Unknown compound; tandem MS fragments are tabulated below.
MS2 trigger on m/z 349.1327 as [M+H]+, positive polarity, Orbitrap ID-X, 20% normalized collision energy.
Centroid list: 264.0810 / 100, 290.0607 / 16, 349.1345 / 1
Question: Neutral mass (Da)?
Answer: 348.1256
Question: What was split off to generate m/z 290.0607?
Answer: C3H9N
Question: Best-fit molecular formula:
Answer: C16H20N4O3S
Question: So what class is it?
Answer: Pyridinesulfonamides
Question: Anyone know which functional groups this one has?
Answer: aniline nitrogen; sulfonamide; urea; benzene ring; pyridine
Question: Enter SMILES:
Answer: Cc1cccc(Nc2ccncc2S(=O)(=O)NC(=O)NC(C)C)c1
Question: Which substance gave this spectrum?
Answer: Torasemide
